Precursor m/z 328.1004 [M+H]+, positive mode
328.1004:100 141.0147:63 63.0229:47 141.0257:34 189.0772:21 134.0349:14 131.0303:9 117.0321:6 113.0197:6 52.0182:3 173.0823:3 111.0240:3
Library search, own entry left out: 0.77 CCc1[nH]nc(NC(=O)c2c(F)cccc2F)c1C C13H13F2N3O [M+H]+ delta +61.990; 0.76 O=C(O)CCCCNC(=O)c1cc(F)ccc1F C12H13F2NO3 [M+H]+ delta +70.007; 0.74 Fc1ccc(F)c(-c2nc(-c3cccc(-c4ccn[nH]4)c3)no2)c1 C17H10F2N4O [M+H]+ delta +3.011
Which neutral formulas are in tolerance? C16H11F2N5O (-0.1 ppm), C11H23ClN3O2PS (-1.8 ppm), C13H24Cl2NO2P (+2.9 ppm), C19H10FN5 (+3.4 ppm); 32 CHNOPSFCl formulas within 5 ppm
What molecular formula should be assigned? C16H11F2N5O
Fragment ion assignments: 117.0321 C6H3N3+, 113.0197 C6H3F2+
Canonical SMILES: CCc1nnc2ccc(-c3noc(-c4cc(F)ccc4F)n3)cn12
Common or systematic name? 5-(2,5-DIFLUOROPHENYL)-3-{3-ETHYL-[1,2,4]TRIAZOLO[4,3-A]PYRIDIN-6-YL}-1,2,4-OXADIAZOLE
Instrument: Orbitrap ID-X, MSn scans merged into one pseudo-MS2
Which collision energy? stepped or merged NCE 20/40/60
